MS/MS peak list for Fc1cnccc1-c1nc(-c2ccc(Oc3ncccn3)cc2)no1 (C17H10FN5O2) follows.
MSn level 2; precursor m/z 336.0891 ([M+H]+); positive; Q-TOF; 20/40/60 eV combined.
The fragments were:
m/z;int
76.0187;4
96.0248;17
97.0330;36
116.0498;5
124.0197;30
155.0606;8
170.0716;5
171.0555;24
198.0666;4
214.0615;10
293.0837;17
336.0899;100
CCS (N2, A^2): 189.2
